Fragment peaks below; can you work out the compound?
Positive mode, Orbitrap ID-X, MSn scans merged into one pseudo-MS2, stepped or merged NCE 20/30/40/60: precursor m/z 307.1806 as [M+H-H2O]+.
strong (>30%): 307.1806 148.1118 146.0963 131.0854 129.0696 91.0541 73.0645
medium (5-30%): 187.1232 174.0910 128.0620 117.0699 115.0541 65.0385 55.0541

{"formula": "C20H24N2O2", "smiles": "CC(O)c1ccc(CNC(=O)N2CCC(c3ccccc3)C2)cc1"}
